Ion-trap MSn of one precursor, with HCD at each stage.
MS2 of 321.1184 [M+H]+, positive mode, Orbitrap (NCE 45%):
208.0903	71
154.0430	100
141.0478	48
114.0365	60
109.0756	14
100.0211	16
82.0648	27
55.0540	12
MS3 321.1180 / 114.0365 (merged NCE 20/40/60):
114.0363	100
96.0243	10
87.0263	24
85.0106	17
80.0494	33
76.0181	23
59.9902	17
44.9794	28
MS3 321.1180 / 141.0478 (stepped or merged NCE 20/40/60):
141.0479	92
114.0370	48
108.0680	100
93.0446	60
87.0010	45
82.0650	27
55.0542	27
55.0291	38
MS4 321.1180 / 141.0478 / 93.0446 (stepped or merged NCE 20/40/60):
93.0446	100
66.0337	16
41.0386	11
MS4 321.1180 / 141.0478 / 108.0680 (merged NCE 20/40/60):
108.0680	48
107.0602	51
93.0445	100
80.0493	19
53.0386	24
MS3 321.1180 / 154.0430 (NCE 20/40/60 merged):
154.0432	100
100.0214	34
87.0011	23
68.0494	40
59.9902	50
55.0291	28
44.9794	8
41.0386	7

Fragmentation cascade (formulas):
C15H18FN4OS+, minus C9H10FNO gives C6H8N3S+
Q: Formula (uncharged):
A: C15H17FN4OS
Q: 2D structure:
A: Fc1ccc(OCC2CCN(c3nc(C4CC4)ns3)C2)nc1
